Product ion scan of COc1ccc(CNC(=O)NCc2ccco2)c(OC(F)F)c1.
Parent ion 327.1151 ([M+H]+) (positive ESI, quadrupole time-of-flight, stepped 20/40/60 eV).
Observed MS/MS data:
high (over 30%): 137.060 [C8H9O2+] / 139.056 [C8H8FO+] / 187.057 [C9H9F2O2+]
mid (5 to 30%): 81.034 [C5H5O+] / 91.054 [C7H7+] / 95.029 / 96.037 / 109.045 [C7H6F+] / 109.065 [C7H9O+] / 164.071 [C9H10NO2+]
